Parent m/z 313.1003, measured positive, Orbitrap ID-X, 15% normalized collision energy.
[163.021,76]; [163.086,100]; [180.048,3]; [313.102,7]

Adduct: [M+H]+
Candidate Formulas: C17H16N2O2S (-0.7 ppm), C8H18FN6O2PS (-1.1 ppm), C12H16F4N2OS (+3.4 ppm), C12H19F3N2S2 (-3.7 ppm), C19H17ClO2 (+4.2 ppm); 29 CHNOPSFCl formulas within 5 ppm
Formula: C17H16N2O2S
Fragments: 163.086 C9H11N2O+, 163.021 C9H7OS+
Groups: urea, benzene ring, furan, thiophene
Smiles: c1(NC(=O)NCc2cc(-c3ccoc3)cs2)ccccc1C
